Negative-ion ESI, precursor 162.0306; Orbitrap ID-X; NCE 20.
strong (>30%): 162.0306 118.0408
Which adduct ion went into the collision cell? [M-H]-. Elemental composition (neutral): C7H5N3O2. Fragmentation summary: 118.0408 C6H4N3-. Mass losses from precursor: CO2 (carbon dioxide) to 118.0408. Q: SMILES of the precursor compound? O=C(O)c1cnc2nc[nH]c2c1. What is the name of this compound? 3H-IMIDAZO[4,5-B]PYRIDINE-6-CARBOXYLIC ACID.
